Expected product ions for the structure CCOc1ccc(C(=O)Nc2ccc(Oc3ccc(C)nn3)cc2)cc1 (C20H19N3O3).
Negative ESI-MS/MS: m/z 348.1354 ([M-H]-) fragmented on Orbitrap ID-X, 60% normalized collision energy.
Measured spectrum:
SMALL (≤ 5 %): m/z 302.0570,275.0717,134.0241,290.0937,93.0339,198.0553
MEDIUM (5–30 %): m/z 225.0428,251.0458,41.9980,226.0503,92.0261
LARGE (> 30 %): m/z 318.0883
